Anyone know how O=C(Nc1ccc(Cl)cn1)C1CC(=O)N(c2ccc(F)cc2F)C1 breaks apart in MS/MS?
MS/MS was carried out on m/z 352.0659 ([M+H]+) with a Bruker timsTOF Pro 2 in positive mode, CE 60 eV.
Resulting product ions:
142.047 : 100%
111.996 : 67%
165.022 : 57%
95.030 : 47%
129.022 : 46%
141.023 : 15%
114.028 : 13%
140.031 : 13%
122.040 : 11%
115.035 : 8%
102.034 : 6%
183.033 : 5%
76.019 : 5%
75.023 : 5%
128.031 : 5%
130.006 : 4%
169.017 : 3%
74.015 : 3%
155.001 : 2%
93.046 : 2%
Ion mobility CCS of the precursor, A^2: 178.2
